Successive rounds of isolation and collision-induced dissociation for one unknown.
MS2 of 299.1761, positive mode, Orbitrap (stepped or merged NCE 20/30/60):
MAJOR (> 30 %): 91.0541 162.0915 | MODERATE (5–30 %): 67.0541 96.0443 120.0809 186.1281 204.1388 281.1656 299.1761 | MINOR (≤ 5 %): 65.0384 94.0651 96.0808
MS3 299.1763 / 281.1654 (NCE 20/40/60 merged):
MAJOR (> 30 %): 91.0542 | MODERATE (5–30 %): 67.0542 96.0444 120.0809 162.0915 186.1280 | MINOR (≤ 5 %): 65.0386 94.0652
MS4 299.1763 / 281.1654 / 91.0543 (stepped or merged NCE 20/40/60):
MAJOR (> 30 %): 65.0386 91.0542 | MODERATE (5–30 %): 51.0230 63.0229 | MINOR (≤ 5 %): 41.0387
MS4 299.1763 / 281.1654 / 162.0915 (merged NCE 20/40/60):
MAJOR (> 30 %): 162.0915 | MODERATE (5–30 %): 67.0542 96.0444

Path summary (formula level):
C18H23N2O2+, minus H2O gives C18H21N2O+, minus C11H14N2O gives C7H7+
C18H23N2O2+, minus H2O gives C18H21N2O+, minus C8H9N gives C10H12NO+
{"adduct": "[M+H]+", "formula": "C18H22N2O2", "smiles": "O=c1ccccn1CC1(O)CCN(Cc2ccccc2)CC1"}
